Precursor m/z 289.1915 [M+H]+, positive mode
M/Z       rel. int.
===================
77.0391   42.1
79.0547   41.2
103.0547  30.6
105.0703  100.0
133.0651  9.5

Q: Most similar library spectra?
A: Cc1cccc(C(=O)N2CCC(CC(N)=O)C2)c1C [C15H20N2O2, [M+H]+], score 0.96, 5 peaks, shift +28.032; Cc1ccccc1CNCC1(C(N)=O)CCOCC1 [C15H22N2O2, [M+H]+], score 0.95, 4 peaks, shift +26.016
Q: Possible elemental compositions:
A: C17H24N2O2 (+1.5 ppm), C14H25FN2O3 (-2.4 ppm), C16H29ClO2 (-4.8 ppm); 9 CHNOPSFCl formulas within 10 ppm
Q: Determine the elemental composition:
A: C17H24N2O2
Q: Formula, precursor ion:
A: C17H25N2O2+
Q: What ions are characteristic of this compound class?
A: 77.0391 = phenyl
Q: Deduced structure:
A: NC(=O)CC1CCCN(C(=O)c2c(C)cccc2C)CC1
Q: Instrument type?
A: Bruker timsTOF Pro 2
Q: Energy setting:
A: 60 eV
Q: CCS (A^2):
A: 167.0
